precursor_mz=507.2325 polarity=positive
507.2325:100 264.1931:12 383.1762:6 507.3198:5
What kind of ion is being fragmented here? [M+Na]+
Neutral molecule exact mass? 484.2434
Assigned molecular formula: C24H32N6O5
What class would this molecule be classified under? Carboxylic acids and derivatives / Amino acids, peptides, and analogues
Chemical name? 9-(1H-indol-3-ylmethyl)-6,12-dimethyl-3-propan-2-yl-1,4,7,10,13-pentazacyclopentadecane-2,5,8,11,14-pentone
Annotation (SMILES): CC1NC(=O)CNC(=O)C(C(C)C)NC(=O)C(C)NC(=O)C(Cc2c[nH]c3ccccc23)NC1=O
Instrument: Orbitrap ID-X
Which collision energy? 20% (normalized)
